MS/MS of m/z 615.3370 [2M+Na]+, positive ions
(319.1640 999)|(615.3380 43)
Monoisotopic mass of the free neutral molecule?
296.1736
So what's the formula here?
C15H24N2O4
MS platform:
Bruker timsTOF Pro 2
Energy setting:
20 eV
Collision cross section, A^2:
239.9
